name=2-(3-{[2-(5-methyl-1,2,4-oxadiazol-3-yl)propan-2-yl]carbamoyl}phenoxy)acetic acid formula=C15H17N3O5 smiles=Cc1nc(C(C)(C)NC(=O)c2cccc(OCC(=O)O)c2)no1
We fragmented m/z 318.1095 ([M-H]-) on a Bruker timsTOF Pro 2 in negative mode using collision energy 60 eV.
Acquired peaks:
(68.004,0.031)
(83.026,1.000)
(92.027,0.298)
(93.035,0.349)
(107.049,0.031)
(118.030,0.088)
(133.066,0.025)
(135.045,0.250)
(160.040,0.119)
(161.048,0.022)
(176.072,0.114)
